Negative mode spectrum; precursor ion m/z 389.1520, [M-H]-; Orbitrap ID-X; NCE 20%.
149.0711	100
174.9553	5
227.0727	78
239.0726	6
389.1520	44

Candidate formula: C21H19FN6O
Structure, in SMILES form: O=C(CCNc1c(-c2ccc(F)cc2)nc2cnccn12)NCc1ccccn1
Name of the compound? 3-{[2-(4-FLUOROPHENYL)IMIDAZO[1,2-A]PYRAZIN-3-YL]AMINO}-N-[(PYRIDIN-2-YL)METHYL]PROPANAMIDE
